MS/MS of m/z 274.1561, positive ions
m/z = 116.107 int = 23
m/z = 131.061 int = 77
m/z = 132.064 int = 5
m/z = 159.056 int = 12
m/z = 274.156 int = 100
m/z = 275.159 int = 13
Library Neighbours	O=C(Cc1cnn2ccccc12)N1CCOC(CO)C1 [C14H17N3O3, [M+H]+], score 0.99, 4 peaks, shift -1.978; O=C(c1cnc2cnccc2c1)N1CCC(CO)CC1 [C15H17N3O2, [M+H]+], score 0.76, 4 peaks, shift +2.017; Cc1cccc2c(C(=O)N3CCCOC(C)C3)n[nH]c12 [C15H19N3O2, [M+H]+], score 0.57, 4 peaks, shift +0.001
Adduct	[M+H]+
Candidate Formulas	C8H19N9S (+1.5 ppm), C7H21ClFN7O (+3.0 ppm), C15H19N3O2 (+4.0 ppm); 14 CHNOPSFCl formulas within 10 ppm
Formula	C15H19N3O2
Fragments	159.056 C9H7N2O+, 131.061 C8H7N2+, 116.107 C6H14NO+
Rdbe	8
Smiles	CC1CN(C(=O)Cc2cnn3ccccc23)CCCO1
Instrument	Bruker timsTOF Pro 2
Collision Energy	20 eV
